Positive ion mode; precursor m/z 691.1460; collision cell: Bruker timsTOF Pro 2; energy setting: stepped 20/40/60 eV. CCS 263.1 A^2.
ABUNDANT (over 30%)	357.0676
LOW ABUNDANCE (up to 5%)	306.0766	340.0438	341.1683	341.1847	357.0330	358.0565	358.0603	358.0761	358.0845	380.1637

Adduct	[2M+Na]+
Formula	C16H15FN2O3S
